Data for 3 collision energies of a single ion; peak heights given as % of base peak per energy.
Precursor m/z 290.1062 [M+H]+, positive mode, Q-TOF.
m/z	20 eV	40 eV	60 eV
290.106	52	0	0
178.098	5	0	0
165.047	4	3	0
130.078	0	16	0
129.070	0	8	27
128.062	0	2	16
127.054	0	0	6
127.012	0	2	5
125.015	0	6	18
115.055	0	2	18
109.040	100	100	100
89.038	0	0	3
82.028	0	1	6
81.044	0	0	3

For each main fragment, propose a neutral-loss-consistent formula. 130.078 C10H10+, 129.070 C10H9+, 128.062 C10H8+, 125.015 C7H6Cl+, 115.055 C9H7+, 109.040 C5H5N2O+
Identify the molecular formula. C15H16ClN3O
Top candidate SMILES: Cn1cc(C(=O)N2CCCC2c2ccc(Cl)cc2)cn1
